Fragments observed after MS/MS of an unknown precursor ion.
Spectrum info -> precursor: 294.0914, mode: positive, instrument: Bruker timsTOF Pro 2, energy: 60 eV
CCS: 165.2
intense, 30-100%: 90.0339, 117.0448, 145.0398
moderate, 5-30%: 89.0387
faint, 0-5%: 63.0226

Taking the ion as [M+H]+, the neutral mass is 294.0914 - 1.0073 = 293.0841 Da.
Formula: C13H15N3O3S, +2.4 ppm, RDBE 8 (one of 42 candidates at 10 ppm).
What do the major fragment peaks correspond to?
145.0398 C8H5N2O+, loss of C5H11NO2S
117.0448 C7H5N2+, loss of C6H11NO3S
Product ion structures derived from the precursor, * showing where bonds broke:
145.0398 *C(=O)c1n[nH]c2ccccc12
117.0448 *c1n[nH]c2ccccc12
Assigned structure CC1CN(C(=O)c2n[nH]c3ccccc23)CCS1(=O)=O; molecular formula C13H15N3O3S.
